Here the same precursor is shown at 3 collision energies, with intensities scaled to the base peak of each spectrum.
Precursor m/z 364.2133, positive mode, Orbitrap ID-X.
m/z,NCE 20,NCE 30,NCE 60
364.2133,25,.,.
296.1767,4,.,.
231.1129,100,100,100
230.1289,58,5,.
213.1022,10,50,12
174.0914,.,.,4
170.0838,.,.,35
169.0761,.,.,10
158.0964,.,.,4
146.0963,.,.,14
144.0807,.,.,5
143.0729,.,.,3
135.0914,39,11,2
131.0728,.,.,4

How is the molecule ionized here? [M+H]+
Empirical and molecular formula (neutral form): C21H25N5O
Structure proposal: Cc1cc(C)cc(-n2nc(C(=O)N3CCCCC3c3cn[nH]c3)cc2C)c1
